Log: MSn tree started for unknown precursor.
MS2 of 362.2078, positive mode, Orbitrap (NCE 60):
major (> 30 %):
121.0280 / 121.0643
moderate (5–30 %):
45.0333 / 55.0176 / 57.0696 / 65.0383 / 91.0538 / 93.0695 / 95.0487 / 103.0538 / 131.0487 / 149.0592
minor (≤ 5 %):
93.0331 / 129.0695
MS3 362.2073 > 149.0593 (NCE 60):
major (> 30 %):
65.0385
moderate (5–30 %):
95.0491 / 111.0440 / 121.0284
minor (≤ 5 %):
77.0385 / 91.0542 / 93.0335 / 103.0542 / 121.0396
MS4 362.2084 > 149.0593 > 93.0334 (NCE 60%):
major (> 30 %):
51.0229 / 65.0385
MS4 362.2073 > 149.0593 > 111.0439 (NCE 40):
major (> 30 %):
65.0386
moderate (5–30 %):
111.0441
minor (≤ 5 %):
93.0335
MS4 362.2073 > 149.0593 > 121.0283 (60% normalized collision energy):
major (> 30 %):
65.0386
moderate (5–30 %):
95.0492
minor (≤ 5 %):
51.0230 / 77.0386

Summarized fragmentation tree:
C19H28N3O4+ -(C10H19N3O2)-> C9H9O2+ -(C3H4O)-> C6H5O+
C19H28N3O4+ -(C10H19N3O2)-> C9H9O2+ -(C3H2)-> C6H7O2+
C19H28N3O4+ -(C10H19N3O2)-> C9H9O2+ -(C2H4)-> C7H5O2+
Question: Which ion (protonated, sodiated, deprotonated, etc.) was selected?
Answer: [M+H]+
Question: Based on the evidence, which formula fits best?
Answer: C19H27N3O4
Question: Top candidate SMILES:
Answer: CCOc1ccccc1C(=O)N(C)Cc1nc(C(C)OCC(C)C)no1
